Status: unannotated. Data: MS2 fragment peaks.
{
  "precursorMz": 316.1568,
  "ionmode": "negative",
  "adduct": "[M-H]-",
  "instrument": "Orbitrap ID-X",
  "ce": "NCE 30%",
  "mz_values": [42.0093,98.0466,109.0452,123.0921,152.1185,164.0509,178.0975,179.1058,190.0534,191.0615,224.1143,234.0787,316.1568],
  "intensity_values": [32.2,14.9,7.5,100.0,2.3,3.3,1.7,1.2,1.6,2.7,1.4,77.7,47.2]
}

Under [M-H]-, neutral M equals 316.1568 + 1.0073 = 317.1641 Da.
My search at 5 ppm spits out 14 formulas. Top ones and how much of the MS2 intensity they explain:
C19H19N5 +0.1 ppm, 61%
C11H23N7O2S +2.2 ppm, 62%
C16H20FN5O -3.5 ppm, 99%
Note: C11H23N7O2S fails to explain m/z 109.0452, but C16H20FN5O accounts for it as C7H6F-.
Assigned: C16H20FN5O; ppm error -3.5; rings + double bonds 9.
Sub-formulas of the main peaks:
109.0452 C7H6F-, loss of C9H13N5O
98.0466 C2H4N5-, loss of C14H15FO
Cleavage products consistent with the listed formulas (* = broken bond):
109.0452 *Cc1ccc(F)cc1
98.0466 *NCc1nnnn1*
We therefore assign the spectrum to O=C(Cc1ccc(F)cc1)NCc1nnnn1C1CCCCC1, a compound of formula C16H20FN5O.
